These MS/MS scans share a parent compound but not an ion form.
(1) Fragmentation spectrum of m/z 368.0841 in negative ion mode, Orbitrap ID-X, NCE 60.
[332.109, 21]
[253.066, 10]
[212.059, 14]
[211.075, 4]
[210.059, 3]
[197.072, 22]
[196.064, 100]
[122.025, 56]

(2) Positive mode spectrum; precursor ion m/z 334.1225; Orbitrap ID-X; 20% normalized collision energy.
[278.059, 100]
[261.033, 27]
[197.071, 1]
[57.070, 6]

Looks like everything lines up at 333.1147 from 368.0841 as [M+Cl]-, 333.1152 from 334.1225 as [M+H]+ neutral.
- Write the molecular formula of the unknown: C16H19N3O3S
- Formula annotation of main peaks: from the [M+H]+ precursor, 278.059 C12H12N3O3S+; 261.033 C12H9N2O3S+; 57.070 C4H9+
- Structure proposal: c1cc(S(=O)(=O)NC(C)(C)C)ccc1NC(=O)c1ccncc1
- Name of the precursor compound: N-[4-(tert-butylsulfamoyl)phenyl]pyridine-4-carboxamide
